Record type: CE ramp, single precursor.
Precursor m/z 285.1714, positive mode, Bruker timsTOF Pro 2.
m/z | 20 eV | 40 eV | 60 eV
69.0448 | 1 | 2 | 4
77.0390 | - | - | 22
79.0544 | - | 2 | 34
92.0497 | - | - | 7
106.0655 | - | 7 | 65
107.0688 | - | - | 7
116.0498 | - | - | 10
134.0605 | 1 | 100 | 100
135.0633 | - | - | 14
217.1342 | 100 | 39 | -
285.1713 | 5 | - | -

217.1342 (C13H17N2O+) dominates at low energy and 134.0605 (C8H8NO+) at high energy.
adduct: [M+H]+
fragments: 217.1342 C13H17N2O+; 134.0605 C8H8NO+; 116.0498 C8H6N+; 106.0655 C7H8N+; 79.0544 C6H7+; 77.0390 C6H5+
formula: C16H20N4O
smiles: NC(=O)c1cccc(CN2CCCCC2c2ncc[nH]2)c1
